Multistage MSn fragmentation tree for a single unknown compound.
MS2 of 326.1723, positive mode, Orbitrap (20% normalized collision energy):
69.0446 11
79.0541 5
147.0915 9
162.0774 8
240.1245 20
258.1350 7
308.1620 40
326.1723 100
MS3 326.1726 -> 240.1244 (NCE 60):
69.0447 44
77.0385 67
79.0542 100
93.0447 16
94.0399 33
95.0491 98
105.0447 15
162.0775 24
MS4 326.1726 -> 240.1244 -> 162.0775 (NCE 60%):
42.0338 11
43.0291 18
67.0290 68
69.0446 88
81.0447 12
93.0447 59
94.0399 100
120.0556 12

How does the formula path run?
C16H20N7O+ -(C3H6N2O)-> C13H14N5+ -(C6H6)-> C7H8N5+
ADDUCT: [M+H]+
FORMULA: C16H19N7O
SMILES: OC1CC(Cn2cccn2)CC1Nc1nccc(-n2ccnc2)n1
